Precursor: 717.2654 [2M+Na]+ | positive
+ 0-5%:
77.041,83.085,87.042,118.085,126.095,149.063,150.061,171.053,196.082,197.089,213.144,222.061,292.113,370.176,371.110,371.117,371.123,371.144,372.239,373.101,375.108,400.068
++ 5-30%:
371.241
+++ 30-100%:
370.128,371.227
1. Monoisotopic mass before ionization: 347.1382
2. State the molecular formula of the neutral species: C19H17N5O2
3. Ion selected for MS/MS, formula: C38H34N10NaO4+
4. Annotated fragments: 370.128 C19H17N5NaO2+
5. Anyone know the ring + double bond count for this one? 14
6. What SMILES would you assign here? C(=O)(Nc1ccc2c(c1)CC(=O)N2)Nc1nn(-c2ccccc2)cc1C
7. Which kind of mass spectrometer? Bruker timsTOF Pro 2
8. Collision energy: 60 eV
9. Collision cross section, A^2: 275.1
